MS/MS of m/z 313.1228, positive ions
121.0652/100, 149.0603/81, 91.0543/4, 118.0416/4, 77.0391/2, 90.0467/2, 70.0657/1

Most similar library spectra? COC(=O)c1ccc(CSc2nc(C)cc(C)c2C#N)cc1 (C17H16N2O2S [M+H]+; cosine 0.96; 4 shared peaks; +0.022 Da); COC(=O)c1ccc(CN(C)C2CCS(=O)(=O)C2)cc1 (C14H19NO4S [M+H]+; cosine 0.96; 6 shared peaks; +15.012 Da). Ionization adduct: [M+H]+. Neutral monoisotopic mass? 312.1144. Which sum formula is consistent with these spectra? C14H20N2O4S. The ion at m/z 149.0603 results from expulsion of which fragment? C5H12N2O2S. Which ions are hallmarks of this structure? 91.0543 = benzyl/tropylium, 77.0391 = phenyl. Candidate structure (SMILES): COC(=O)c1ccc(CN(C)S(=O)(=O)N2CCCC2)cc1. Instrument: Bruker timsTOF Pro 2. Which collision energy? 40 eV. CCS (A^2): 164.3.
